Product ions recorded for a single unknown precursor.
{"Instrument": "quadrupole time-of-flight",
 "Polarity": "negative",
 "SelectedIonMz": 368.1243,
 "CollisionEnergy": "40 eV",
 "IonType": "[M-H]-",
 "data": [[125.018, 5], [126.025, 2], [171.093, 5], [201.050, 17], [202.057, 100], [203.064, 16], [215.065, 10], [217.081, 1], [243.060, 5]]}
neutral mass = 369.1311
precursor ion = C20H19FN3OS-
fragments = 215.065 C12H11N2S-, 202.057 C11H10N2S-, 171.093 C11H11N2-
formula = C20H20FN3OS
rdbe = 12
groups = amide, thioether, benzene ring, imidazole, aryl fluoride
smiles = Cc1[nH]c(SCC(=O)NCc2ccccc2F)nc1Cc1ccccc1
name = 2-[(4-benzyl-5-methyl-1H-imidazol-2-yl)sulfanyl]-N-[(2-fluorophenyl)methyl]acetamide
